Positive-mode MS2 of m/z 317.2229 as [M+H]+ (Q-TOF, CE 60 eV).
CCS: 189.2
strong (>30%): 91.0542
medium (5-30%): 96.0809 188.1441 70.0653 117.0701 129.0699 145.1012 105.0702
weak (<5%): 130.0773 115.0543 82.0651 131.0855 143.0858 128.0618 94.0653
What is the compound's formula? C19H28N2O2. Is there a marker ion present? 91.0542 = benzyl/tropylium. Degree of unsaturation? 7. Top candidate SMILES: C1CN(CC(=O)NC2CCOCC2)CCC1Cc1ccccc1. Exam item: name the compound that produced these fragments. 2-(4-benzylpiperidin-1-yl)-N-(oxan-4-yl)acetamide.
